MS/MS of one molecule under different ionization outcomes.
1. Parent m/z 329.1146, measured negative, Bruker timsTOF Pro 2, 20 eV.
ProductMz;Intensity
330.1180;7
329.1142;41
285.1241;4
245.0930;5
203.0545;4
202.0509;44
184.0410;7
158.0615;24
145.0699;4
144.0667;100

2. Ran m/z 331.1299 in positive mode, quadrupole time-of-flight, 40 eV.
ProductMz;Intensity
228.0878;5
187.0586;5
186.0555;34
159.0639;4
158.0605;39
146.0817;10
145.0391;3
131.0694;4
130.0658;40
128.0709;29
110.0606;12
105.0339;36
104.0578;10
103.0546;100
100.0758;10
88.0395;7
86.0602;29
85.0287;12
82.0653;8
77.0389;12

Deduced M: 330.1219 from 329.1146 as [M-H]-, 330.1226 from 331.1299 as [M+H]+.
1. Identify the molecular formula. C17H18N2O5
2. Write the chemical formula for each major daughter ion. from the [M+H]+ precursor, 186.0555 C11H8NO2+, 158.0605 C10H8NO+, 130.0658 C9H8N+, 128.0709 C6H10NO2+, 86.0602 C4H8NO+
3. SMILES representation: c1ccccc1-c1nc(CC(=O)N2CCOC(CC(=O)O)C2)co1
4. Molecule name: 2-{4-[2-(2-phenyl-1,3-oxazol-4-yl)acetyl]morpholin-2-yl}acetic acid
